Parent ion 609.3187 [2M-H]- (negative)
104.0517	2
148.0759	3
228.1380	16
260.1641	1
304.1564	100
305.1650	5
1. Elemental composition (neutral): C17H23NO4
2. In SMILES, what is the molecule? COC1CCCC(CC(=O)NCc2cccc(C(=O)O)c2)C1
3. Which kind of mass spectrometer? Bruker timsTOF Pro 2
4. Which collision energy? 20/40/60 eV combined
5. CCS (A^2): 245.3
